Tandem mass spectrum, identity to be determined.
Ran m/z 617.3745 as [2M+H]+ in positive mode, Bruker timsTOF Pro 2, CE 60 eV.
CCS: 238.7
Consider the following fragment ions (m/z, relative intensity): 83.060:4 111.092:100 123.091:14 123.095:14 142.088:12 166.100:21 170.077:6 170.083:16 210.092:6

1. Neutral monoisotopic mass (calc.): 308.1848
2. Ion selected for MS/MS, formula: C30H49N8O6+
3. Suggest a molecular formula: C15H24N4O3
4. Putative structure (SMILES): CCc1nn(C)cc1CNC(=O)N1CC(C)CC(C(=O)O)C1
